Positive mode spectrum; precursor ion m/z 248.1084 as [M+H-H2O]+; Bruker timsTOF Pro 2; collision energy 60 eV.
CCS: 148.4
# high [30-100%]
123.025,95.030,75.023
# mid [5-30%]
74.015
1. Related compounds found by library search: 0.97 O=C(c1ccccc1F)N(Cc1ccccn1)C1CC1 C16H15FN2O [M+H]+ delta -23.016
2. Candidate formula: C14H16FNO3
3. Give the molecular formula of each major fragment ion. 123.025 C7H4FO+, 95.030 C6H4F+, 75.023 C6H3+, 74.015 C6H2+
4. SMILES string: CC(CN(C(=O)c1ccccc1F)C1CC1)C(=O)O
